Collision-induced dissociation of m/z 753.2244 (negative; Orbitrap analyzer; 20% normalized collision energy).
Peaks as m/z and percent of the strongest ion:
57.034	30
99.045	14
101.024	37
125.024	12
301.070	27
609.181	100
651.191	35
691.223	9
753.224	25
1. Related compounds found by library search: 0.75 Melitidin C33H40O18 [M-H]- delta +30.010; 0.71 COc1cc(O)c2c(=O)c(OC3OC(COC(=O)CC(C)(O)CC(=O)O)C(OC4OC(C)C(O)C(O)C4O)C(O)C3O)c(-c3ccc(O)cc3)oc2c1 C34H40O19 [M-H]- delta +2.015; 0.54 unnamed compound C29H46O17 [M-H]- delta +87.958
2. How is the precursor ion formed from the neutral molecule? [M-H]-
3. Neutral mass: 754.2320
4. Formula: C34H42O19
5. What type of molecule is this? Flavonoid glycosides
6. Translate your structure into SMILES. COc1cc(C2CC(=O)c3c(O)cc(OC4OC(COC(=O)CC(C)(O)CC(=O)O)C(O)C(O)C4OC4OC(C)C(O)C(O)C4O)cc3O2)ccc1O
